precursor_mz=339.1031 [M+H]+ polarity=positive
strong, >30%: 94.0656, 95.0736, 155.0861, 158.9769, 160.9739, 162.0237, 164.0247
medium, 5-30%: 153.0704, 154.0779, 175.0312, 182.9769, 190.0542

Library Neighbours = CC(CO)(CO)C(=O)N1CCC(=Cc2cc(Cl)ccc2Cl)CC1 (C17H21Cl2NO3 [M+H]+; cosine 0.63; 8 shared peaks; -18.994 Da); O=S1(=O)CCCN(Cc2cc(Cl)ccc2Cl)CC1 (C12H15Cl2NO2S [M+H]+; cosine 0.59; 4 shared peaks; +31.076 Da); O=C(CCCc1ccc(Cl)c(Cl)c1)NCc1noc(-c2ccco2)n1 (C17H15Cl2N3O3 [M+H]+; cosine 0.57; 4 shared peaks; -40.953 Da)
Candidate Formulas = C17H20Cl2N2O (+1.6 ppm), C21H11FN4 (-2.8 ppm), C12H20Cl2F4N2 (+5.5 ppm); 93 CHNOPSFCl formulas within 10 ppm
Formula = C17H20Cl2N2O
Smiles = N1(CC(=O)NCC=C)CCC(=Cc2cc(Cl)ccc2Cl)CC1
Name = 2-{4-[(2,5-dichlorophenyl)methylidene]piperidin-1-yl}-N-(prop-2-en-1-yl)acetamide
Instrument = Bruker timsTOF Pro 2
Collision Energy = 60 eV
Ccs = 187.2
